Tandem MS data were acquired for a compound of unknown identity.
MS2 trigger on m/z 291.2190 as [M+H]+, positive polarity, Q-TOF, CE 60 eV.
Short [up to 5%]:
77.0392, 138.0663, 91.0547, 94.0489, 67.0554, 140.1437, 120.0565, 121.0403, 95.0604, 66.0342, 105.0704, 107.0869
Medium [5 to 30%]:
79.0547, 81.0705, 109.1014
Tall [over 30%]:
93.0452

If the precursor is [M+H]+, then M = 291.2190 - 1.0073 = 290.2117 Da.
Filtering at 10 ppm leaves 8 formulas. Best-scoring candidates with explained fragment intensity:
C13H27FN4O2 -0.3 ppm, 19%
C14H31N2O2P -2.0 ppm, 14%
C16H26N4O +3.7 ppm, 95%
C9H23FN10 +9.0 ppm, 25%
Checked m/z 121.0403 again - fits C6H5N2O+ under C16H26N4O, nothing fits under C9H23FN10.
Taking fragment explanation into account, C16H26N4O ranks highest (+3.7 ppm; RDBE 6).
Formulas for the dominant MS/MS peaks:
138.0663 C6H8N3O+, loss of C10H19N
109.1014 C8H13+, loss of C8H14N4O
93.0452 C5H5N2+, loss of C11H22N2O
81.0705 C6H9+, loss of C10H18N4O
79.0547 C6H7+, loss of C10H20N4O
67.0554 C5H7+, loss of C11H20N4O
Fragment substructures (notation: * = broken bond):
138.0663 *NC(=O)c1ccnc(C)n1
109.1014 *CC1(*)CCCCCC1
93.0452 *c1ccnc(C)n1
81.0705 *CCCCCC*
ID: Cc1nccc(C(=O)NCC2(N(C)C)CCCCCC2)n1  FORMULA: C16H26N4O
